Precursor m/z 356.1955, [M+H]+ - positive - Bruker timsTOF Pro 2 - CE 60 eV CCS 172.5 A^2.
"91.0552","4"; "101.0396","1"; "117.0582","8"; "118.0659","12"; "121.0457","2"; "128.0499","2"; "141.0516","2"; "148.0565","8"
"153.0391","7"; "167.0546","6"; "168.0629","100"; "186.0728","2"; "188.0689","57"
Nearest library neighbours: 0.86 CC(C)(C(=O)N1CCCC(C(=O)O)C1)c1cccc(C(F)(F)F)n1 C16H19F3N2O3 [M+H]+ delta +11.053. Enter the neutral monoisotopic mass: 355.1871. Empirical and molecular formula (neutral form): C18H24F3N3O. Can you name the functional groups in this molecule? amide; secondary amine; pyridine; pyrrolidine; trifluoromethyl. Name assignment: 1-[(3aR,8aS)-decahydropyrrolo[3,4-d]azepin-6-yl]-2-methyl-2-[6-(trifluoromethyl)pyridin-2-yl]propan-1-one. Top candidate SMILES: C1CN(C(=O)C(C)(C)c2cccc(C(F)(F)F)n2)CCC2CNCC12.
